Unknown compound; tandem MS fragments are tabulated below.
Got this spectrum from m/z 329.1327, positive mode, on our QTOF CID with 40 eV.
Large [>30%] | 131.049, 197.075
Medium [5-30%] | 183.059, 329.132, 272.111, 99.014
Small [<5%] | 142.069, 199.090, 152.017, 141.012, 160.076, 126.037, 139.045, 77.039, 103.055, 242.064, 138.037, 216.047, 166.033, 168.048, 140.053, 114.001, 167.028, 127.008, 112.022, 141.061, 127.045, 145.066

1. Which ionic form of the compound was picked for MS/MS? [M+H]+
2. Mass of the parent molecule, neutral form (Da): 328.1245
3. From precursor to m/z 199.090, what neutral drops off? C9H6O
4. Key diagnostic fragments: 77.039 = phenyl
5. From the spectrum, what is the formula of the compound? C18H20N2O2S
6. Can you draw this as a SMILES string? CN(Cc1cc2ccccc2o1)C(=O)c1scnc1C(C)(C)C
